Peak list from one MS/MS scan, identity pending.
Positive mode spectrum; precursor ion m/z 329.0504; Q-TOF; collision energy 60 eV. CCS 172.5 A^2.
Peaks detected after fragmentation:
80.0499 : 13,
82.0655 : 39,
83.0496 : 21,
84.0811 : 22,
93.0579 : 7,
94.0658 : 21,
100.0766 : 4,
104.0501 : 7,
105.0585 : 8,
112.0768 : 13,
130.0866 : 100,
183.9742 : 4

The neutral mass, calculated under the [M+H]+ assumption, is 329.0504 - 1.0073 = 328.0431 Da.
The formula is C13H17BrN2O3 (+2.6 ppm, RDBE 6).
How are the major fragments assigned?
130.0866 C6H12NO2+, loss of C7H6BrNO
112.0768 C6H10NO+, loss of C7H8BrNO2
105.0585 C7H7N+, loss of C6H11BrNO3
104.0501 C7H6N+, loss of C6H12BrNO3
94.0658 C6H8N+, loss of C7H10BrNO3
84.0811 C5H10N+, loss of C8H8BrNO3
83.0496 C5H7O+, loss of C8H11BrN2O2
82.0655 C5H8N+, loss of C8H10BrNO3
80.0499 C5H6N+, loss of C8H12BrNO3
Bond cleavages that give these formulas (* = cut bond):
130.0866 *CN1CC(O)CC1CO
94.0658 *Nc1ccc(*)cc1
Pretty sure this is N-(4-bromophenyl)-2-[(2S,4S)-4-hydroxy-2-(hydroxymethyl)pyrrolidin-1-yl]acetamide, C13H17BrN2O3, SMILES O=C(CN1CC(O)CC1CO)Nc1ccc(Br)cc1.
